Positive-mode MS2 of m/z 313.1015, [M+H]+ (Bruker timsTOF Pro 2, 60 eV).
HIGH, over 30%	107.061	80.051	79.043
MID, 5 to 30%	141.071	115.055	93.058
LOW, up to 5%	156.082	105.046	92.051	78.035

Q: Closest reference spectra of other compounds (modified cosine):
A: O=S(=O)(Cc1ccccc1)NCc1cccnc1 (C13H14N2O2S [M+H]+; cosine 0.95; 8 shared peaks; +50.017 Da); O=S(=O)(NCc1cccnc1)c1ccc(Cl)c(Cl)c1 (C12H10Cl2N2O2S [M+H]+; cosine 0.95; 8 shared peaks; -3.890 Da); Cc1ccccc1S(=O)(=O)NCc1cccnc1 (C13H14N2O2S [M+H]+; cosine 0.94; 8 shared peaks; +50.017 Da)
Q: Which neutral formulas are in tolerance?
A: C17H16N2O2S (+3.1 ppm), C9H17F5N2O2S (+3.6 ppm), C9H20N4O4S2 (+5.2 ppm), C10H16F3N4O2P (-6.6 ppm); 57 CHNOPSFCl formulas within 10 ppm
Q: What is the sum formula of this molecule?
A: C17H16N2O2S
Q: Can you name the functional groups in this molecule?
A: sulfonamide, benzene ring, pyridine
Q: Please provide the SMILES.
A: Cc1ccc2cc(S(=O)(=O)NCc3cccnc3)ccc2c1
Q: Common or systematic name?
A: 6-methyl-N-[(pyridin-3-yl)methyl]naphthalene-2-sulfonamide
